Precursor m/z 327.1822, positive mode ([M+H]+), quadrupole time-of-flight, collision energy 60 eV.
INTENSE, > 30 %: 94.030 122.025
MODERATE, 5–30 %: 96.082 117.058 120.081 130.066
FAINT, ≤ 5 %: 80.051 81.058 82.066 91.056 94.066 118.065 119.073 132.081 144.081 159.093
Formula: C18H22N4O2
Groups: amide, phenol, tertiary amine, pyridine, pyrrolidine
Smiles: CN(CC1CCN(C)C1c1cccnc1)C(=O)c1ccc(O)nc1
